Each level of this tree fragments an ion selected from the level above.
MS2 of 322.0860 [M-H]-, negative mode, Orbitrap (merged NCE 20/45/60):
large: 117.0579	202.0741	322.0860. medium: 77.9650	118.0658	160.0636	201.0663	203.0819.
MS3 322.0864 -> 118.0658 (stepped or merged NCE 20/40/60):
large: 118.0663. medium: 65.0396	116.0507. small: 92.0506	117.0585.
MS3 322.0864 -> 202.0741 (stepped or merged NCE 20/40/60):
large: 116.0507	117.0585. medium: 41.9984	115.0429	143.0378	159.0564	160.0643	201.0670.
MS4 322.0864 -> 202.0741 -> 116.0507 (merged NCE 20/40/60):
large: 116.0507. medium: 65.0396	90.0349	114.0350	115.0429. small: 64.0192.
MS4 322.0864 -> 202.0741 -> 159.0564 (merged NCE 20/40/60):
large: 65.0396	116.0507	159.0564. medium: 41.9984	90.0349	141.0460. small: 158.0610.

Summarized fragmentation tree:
C14H16N3O4S- -(C6H8N2O4S)-> C8H8N-
C14H16N3O4S- -(C3H6NO2S)-> C11H10N2O2- -(C3H4NO2)-> C8H6N-
C14H16N3O4S- -(C3H6NO2S)-> C11H10N2O2- -(C2H3O)-> C9H7N2O-
From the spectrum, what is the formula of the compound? C14H17N3O4S. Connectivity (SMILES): O=C1CC(c2ccc(NS(=O)(=O)N3CCC3)cc2)CC(=O)N1.
